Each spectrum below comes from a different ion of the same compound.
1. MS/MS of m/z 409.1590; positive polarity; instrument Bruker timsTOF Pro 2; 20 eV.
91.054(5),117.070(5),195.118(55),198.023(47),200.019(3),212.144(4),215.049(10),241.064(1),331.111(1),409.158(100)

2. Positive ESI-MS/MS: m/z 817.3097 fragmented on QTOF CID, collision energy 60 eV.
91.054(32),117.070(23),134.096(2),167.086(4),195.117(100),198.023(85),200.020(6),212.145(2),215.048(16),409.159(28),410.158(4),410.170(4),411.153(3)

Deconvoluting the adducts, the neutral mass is 408.1517 from 409.1590 as [M+H]+; 408.1512 from 817.3097 as [2M+H]+.
Formula: C23H24N2O3S
Fragments: from the [M+H]+ precursor, 212.144 C15H18N+; 198.023 C8H8NO3S+; 195.118 C15H15+; 117.070 C9H9+; 91.054 C7H7+
Smiles: CC(NC(=O)c1ccc(NS(C)(=O)=O)cc1)C(c1ccccc1)c1ccccc1
Name: N-(1,1-diphenylpropan-2-yl)-4-methanesulfonamidobenzamide
